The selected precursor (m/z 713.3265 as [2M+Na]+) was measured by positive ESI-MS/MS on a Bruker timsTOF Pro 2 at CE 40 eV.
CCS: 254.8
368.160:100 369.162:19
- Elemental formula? C18H23N3O4
